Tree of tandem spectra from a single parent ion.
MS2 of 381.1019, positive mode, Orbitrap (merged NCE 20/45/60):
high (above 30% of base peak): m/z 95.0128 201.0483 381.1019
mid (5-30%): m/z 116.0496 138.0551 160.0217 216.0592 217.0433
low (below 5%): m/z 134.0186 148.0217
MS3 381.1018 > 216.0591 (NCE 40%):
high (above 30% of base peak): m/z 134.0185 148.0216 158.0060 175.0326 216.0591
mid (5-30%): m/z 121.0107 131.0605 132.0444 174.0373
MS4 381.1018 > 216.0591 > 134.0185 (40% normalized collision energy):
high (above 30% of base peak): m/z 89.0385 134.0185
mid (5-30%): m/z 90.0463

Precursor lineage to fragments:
C19H17N4O3S+ -(C8H7NO3)-> C11H10N3S+
How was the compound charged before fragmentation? [M+H]+. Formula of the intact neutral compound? C19H16N4O3S. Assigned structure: Cc1nc(-c2ccc(-c3noc(C(C)NC(=O)c4ccco4)n3)cc2)cs1. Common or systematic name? N-(1-{3-[4-(2-METHYL-1,3-THIAZOL-4-YL)PHENYL]-1,2,4-OXADIAZOL-5-YL}ETHYL)FURAN-2-CARBOXAMIDE.
